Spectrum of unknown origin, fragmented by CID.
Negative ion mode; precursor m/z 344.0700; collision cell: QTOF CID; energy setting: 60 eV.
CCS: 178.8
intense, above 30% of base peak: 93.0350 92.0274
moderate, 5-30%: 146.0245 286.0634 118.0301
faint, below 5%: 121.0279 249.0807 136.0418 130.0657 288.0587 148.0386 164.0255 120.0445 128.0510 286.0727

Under [M-H]-, neutral M equals 344.0700 + 1.0073 = 345.0773 Da.
Elemental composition C18H16ClNO4 (+1.4 ppm, RDBE 11), picked from 92 formulas within 10 ppm.
Subformula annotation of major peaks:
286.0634 C16H13ClNO2-, loss of C2H2O2
249.0807 C16H11NO2-, loss of C2H4ClO2
146.0245 C8H4NO2-, loss of C10H11ClO2
136.0418 C7H6NO2-, loss of C11H9ClO2
121.0279 C7H5O2-, loss of C11H10ClNO2
118.0301 C7H4NO-, loss of C11H11ClO3
93.0350 C6H5O-, loss of C12H10ClNO3
Fragment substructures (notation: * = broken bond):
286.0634 *Oc1cccc(C(=O)N2CCc3c(Cl)cccc3C2)c1
249.0807 *Oc1cccc(C(=O)N2CCc3c(*)cccc3C2)c1
121.0279 *Oc1cccc(C(*)=O)c1
93.0350 *Oc1cccc(*)c1
Hence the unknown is O=C(O)COc1cccc(C(=O)N2CCc3c(Cl)cccc3C2)c1, corresponding to C18H16ClNO4.
